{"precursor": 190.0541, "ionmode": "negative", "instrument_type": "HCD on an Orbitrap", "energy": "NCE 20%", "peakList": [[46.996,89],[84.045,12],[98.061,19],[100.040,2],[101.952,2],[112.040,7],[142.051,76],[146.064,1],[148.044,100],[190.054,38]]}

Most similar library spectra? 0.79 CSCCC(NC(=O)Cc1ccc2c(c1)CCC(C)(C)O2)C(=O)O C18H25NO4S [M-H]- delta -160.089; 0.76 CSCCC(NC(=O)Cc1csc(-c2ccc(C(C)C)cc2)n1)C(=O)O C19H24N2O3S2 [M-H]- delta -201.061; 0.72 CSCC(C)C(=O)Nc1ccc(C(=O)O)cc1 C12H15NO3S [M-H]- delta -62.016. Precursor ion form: [M-H]-. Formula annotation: C7H13NO3S. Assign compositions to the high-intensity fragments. 148.044 C5H10NO2S-, 142.051 C6H8NO3-, 98.061 C5H8NO-, 84.045 C4H6NO-, 46.996 CH3S-. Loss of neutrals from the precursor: C2H2O (ketene) to 148.044, CH4S (methanethiol) to 142.051. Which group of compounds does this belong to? Carboxylic acids and derivatives / Amino acids, peptides, and analogues. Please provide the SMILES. CSCCC(NC(C)=O)C(=O)O. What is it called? N-Acetyl-L-methionine.
